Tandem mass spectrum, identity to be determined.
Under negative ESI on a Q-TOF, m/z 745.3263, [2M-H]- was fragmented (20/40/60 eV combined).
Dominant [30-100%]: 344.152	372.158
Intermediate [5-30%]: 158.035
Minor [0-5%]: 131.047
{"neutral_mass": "373.1651", "formula": "C20H19N7O", "rdbe": "15", "groups": "amide; benzene ring; pyrazole", "smiles": "Cc1nn(Cc2ccccc2)c(C)c1C(=O)Nc1cccc(-n2cnnn2)c1"}
